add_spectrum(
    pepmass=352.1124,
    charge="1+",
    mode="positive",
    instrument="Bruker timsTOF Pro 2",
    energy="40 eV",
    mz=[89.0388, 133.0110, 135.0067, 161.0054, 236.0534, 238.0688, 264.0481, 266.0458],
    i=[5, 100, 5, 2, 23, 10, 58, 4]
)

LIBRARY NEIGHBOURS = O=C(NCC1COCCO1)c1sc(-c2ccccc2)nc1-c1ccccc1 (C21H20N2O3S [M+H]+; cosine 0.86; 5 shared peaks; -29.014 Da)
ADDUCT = [M+H]+
CANDIDATE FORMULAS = C9H18FN9OS2 (-2.4 ppm), C19H17N3O2S (+2.8 ppm), C12H18FN3O8 (-7.6 ppm); 92 CHNOPSFCl formulas within 10 ppm
FORMULA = C19H17N3O2S
FRAGMENTS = 264.0481 C16H10NOS+; 238.0688 C15H12NS+; 236.0534 C15H10NS+
GROUPS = amide, benzene ring, thiazole
SMILES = CN(CC(N)=O)C(=O)c1sc(-c2ccccc2)nc1-c1ccccc1
